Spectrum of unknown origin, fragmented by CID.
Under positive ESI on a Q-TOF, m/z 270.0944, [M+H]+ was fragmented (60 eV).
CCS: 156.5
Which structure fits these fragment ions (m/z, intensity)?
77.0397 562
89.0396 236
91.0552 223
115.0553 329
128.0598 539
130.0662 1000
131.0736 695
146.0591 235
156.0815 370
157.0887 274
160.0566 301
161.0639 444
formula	C13H13F2NO3
smiles	CC1(C(=O)Nc2cccc(CC(=O)O)c2)CC1(F)F
